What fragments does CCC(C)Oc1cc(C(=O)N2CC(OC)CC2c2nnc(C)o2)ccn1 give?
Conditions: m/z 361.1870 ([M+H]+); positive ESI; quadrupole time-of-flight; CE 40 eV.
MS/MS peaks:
|| n || m/z || Intensität % || Zuordnung ||
|| 1 || 94.0290 || 11 || C5H4NO+ ||
|| 2 || 122.0242 || 70 || C6H4NO2+ ||
|| 3 || 161.0714 || 4 || C9H9N2O+ ||
|| 4 || 162.0555 || 2 || C9H8NO2+ ||
|| 5 || 171.0557 || 4 || C10H7N2O+ ||
|| 6 || 189.0665 || 100 || C10H9N2O2+ ||
|| 7 || 221.0924 || 16 || C11H13N2O3+ ||
